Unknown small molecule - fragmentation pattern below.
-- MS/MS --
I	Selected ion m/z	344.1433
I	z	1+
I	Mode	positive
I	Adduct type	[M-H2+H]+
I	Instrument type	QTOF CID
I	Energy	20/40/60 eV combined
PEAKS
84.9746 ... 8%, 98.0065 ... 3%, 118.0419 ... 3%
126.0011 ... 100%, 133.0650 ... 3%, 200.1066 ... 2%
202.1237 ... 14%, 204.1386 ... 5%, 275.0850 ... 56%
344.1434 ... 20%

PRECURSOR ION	C18H22N3O2S+
FRAGMENTS	275.0850 C14H15N2O2S+, 204.1386 C13H18NO+, 202.1237 C13H16NO+, 133.0650 C9H9O+, 126.0011 C5H4NOS+, 98.0065 C4H4NS+
FORMULA	C18H23N3O2S
RDBE	9
GROUPS	amide, methoxy, tertiary amine, benzene ring, pyrrolidine
SMILES	COc1ccc(C(CN2CCCC2)NC(=O)c2csnc2C)cc1
NAME	N-[1-(4-methoxyphenyl)-2-(pyrrolidin-1-yl)ethyl]-3-methyl-1,2-thiazole-4-carboxamide
